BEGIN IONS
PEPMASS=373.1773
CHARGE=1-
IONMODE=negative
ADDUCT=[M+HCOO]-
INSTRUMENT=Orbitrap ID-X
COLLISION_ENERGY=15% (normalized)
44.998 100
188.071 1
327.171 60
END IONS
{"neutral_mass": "328.1787", "candidate_formulas": "C19H24N2O3 (+1.2 ppm), C17H26F2N2S (+1.9 ppm), C16H31ClF2S (-3.7 ppm), C14H25ClN6O (+3.8 ppm), C9H25FN8O2S (-4.3 ppm); 19 CHNOPSFCl formulas within 5 ppm", "formula": "C19H24N2O3", "fragments": "327.171 C19H23N2O3-, 44.998 CHO2-", "neutral_losses": "CH2O2 (formic acid from the adduct) to 327.171", "rdbe": "9", "smiles": "COC(=O)c1cn(CC(=O)NC2CCCCCC2)c2ccccc12"}
